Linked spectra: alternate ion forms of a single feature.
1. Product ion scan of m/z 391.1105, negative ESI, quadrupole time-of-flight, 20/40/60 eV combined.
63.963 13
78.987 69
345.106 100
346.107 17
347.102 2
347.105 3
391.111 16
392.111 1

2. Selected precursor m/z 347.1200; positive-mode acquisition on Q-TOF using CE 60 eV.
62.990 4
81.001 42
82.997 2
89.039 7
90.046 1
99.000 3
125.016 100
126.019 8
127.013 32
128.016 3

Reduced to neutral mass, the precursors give 346.1123 from 391.1105 as [M+HCOO]-, 346.1127 from 347.1200 as [M+H]+.
- Top-ranked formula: C15H23ClN2O3S
- Assign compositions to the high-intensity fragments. from the [M+HCOO]- precursor, 345.106 C15H22ClN2O3S-; 78.987 CH3O2S-; 63.963 O2S-
- Which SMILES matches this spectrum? CCC(NC(=O)NC(C)CCS(C)(=O)=O)c1ccc(Cl)cc1
